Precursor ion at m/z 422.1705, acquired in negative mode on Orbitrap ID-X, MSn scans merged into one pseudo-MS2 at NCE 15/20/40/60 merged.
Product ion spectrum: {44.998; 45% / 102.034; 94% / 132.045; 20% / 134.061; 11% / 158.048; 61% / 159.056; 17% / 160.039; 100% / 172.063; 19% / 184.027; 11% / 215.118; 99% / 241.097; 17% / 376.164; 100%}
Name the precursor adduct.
[M+HCOO]-
Formulas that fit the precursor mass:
C22H26ClF2N (+0.3 ppm), C14H24F5N3O3 (-3.9 ppm), C22H23N3O3 (-4.4 ppm); 34 CHNOPSFCl formulas within 5 ppm
Determine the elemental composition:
C22H23N3O3
Major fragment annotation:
376.164 C22H22N3O3-; 215.118 C13H15N2O-; 160.039 C9H6NO2-; 158.048 C9H6N2O-; 132.045 C8H6NO-
Ring/double-bond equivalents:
13
Identify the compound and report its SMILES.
CC(C)Cn1nc(CC(=O)NCC(=O)c2ccccc2)c2ccccc2c1=O
Name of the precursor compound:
EiM08-38448
